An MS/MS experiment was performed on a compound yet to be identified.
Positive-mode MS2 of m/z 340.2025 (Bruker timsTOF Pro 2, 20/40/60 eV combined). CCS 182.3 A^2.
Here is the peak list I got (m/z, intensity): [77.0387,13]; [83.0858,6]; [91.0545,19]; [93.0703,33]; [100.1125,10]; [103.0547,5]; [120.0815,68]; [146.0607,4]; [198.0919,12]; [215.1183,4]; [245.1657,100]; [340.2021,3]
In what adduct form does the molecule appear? [M+H]+. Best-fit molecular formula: C20H25N3O2. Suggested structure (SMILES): O=C(NCc1ccc(Cn2ccccc2=O)cc1)NCC1CCCC1. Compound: 3-(cyclopentylmethyl)-1-({4-[(2-oxo-1,2-dihydropyridin-1-yl)methyl]phenyl}methyl)urea.
